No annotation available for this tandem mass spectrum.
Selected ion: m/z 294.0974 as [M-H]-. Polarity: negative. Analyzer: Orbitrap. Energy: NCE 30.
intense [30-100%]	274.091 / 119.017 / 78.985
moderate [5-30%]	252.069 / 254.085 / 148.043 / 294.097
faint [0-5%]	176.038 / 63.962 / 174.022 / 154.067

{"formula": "C12H19F2NO3S", "groups": "amide", "smiles": "C1(C(=O)NCC2(S(C)(=O)=O)CC2)CCCC(F)(F)C1"}
